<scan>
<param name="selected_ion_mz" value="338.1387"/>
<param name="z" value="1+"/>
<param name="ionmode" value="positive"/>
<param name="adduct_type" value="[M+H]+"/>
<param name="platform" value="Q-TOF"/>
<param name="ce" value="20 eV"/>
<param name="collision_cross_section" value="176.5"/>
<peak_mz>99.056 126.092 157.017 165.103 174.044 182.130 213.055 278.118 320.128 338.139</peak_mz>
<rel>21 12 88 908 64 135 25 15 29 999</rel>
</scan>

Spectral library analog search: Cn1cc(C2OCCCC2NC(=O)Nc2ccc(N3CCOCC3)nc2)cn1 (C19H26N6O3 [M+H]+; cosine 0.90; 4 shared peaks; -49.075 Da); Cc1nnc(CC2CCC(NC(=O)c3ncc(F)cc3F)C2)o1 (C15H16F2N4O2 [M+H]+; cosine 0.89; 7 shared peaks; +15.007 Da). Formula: C15H20ClN5O2. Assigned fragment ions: 182.130 C9H16N3O+, 165.103 C9H13N2O+, 157.017 C6H6ClN2O+. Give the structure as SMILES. CCc1n[nH]c(C(=O)NC2CCC(Cc3nnc(C)o3)C2)c1Cl.
